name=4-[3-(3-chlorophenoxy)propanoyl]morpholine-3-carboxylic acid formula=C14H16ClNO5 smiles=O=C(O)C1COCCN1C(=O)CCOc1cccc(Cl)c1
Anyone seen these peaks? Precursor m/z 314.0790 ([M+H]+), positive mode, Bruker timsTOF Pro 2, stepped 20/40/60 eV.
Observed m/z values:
>30%: 86.060 [C4H8NO+] / 111.000 [C6H4Cl+] / 132.066 [C5H10NO3+] / 141.011 [C7H6ClO+]
5-30%: 77.039 [C6H5+] / 113.016 [C6H6Cl+] / 183.022 [C9H8ClO2+] / 186.077 [C8H12NO4+] / 268.073 [C13H15ClNO3+] / 314.079 [C14H17ClNO5+]
CCS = 172.9
